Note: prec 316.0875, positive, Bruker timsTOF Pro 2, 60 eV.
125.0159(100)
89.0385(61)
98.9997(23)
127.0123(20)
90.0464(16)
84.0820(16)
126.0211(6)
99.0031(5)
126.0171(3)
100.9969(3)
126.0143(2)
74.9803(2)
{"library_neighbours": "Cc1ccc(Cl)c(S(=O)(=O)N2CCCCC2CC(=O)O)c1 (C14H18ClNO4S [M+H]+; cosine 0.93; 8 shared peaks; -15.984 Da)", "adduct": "[M+NH4]+", "neutral_mass": "298.0543", "formula": "C13H15ClN2O2S", "diagnostic_ions": "125.0159 = chlorobenzyl", "smiles": "Cc1ccc(Cl)c(S(=O)(=O)N(C)C2(C#N)CCC2)c1"}
